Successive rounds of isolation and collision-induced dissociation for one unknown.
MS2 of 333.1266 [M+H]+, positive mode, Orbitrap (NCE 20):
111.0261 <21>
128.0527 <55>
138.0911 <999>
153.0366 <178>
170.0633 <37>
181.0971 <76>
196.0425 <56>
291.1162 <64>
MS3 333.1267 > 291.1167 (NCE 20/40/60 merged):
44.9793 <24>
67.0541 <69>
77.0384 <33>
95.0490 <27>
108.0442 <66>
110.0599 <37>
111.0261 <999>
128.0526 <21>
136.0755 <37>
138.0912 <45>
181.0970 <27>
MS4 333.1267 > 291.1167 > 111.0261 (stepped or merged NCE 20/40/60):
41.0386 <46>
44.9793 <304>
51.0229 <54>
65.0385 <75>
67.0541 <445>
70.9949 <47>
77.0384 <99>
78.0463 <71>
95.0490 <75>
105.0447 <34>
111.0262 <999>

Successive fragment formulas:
C17H21N2O3S+ -(C2H2O)-> C15H19N2O2S+ -(C9H12N2O2)-> C6H7S+
Q: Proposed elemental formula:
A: C17H20N2O3S
Q: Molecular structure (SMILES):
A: N(CCc1ccc(C(C)=O)s1)C(=O)Nc1ccc(OCC)cc1
